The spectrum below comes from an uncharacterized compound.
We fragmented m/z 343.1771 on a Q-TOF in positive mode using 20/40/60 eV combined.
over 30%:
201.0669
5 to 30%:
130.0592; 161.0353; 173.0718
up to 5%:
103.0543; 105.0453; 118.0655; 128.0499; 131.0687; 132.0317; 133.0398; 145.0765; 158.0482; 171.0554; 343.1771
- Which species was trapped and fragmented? [M+H]+
- Formula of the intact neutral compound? C18H22N4O3
- SMILES: CCN1CCCN(C(=O)c2ccc3c(c2)[nH]c(=O)n3C2CC2)CC1=O
